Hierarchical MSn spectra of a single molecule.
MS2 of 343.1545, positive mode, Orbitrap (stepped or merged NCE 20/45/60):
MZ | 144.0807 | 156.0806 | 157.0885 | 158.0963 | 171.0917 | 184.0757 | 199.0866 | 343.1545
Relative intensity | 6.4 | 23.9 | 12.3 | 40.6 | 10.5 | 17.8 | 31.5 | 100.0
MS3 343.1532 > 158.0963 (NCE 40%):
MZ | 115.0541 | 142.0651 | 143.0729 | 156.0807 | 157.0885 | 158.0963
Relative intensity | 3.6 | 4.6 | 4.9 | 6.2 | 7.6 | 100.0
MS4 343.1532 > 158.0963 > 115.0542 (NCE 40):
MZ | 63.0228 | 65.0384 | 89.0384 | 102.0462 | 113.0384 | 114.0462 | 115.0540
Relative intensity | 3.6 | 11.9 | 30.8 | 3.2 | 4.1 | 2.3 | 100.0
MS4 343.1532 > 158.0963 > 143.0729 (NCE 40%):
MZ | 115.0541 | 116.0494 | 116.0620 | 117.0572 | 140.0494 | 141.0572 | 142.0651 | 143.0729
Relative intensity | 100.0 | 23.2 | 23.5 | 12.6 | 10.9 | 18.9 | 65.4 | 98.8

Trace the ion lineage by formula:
C21H19N4O+ -(C10H7N3O)-> C11H12N+ -(C2H5N)-> C9H7+
C21H19N4O+ -(C10H7N3O)-> C11H12N+ -(CH3)-> C10H9N+
Adduct: [M+H]+
Formula: C21H18N4O
Smiles: Cc1ccc2nc(C)c(C(=O)NN=Cc3c[nH]c4ccccc34)cc2c1
